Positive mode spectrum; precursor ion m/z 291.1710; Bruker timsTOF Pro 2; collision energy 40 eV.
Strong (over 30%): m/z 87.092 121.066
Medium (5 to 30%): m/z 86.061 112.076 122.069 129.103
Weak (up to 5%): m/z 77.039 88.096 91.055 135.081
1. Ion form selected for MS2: [M+H]+
2. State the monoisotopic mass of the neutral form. 290.1630
3. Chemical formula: C16H22N2O3
4. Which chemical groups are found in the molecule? amide, methoxy, benzene ring, piperazine
5. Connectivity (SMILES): COc1ccc(CCC(=O)N2CCN(C(C)=O)CC2)cc1
